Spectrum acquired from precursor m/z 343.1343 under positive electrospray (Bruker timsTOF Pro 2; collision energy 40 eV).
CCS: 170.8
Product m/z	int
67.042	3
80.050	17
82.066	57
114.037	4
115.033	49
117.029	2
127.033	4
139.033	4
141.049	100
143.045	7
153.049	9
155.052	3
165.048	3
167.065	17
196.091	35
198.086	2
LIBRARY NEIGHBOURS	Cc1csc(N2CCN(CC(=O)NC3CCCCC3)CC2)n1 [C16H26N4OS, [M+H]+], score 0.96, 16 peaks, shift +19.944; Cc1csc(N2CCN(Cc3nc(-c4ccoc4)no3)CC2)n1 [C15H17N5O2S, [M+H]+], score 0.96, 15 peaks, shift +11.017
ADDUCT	[M+H]+
FORMULA	C16H18N6OS
FRAGMENTS	196.091 C9H14N3S+; 167.065 C8H11N2S+; 153.049 C7H9N2S+; 141.049 C6H9N2S+; 139.033 C6H7N2S+; 115.033 C4H7N2S+; 82.066 C5H8N+; 80.050 C5H6N+
GROUPS	tertiary amine; pyridine; piperazine; thiazole
SMILES	Cc1csc(N2CCN(Cc3nc(-c4ccccn4)no3)CC2)n1
